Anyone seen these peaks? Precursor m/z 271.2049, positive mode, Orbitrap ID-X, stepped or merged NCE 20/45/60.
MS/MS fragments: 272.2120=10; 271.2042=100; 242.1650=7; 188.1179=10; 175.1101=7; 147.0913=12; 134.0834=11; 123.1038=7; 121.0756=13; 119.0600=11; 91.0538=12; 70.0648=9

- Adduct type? [M]+
- Monoisotopic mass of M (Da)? 271.2048
- Which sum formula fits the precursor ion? C17H25N3+
- Identify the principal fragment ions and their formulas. 242.1650 C15H20N3+; 188.1179 C11H14N3+; 147.0913 C9H11N2+; 134.0834 C8H10N2+; 121.0756 C7H9N2+; 119.0600 C7H7N2+; 91.0538 C7H7+; 70.0648 C4H8N+
- m/z 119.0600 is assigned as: C7H7N2+
- The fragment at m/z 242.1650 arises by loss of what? C2H5
- Formula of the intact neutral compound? C17H25N3
- Unsaturation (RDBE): 7
- Which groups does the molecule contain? tertiary amine; aniline nitrogen; benzene ring; piperazine
- Enter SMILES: Nc1ccc(N2CCN(C3CC4CCC3C4)CC2)cc1
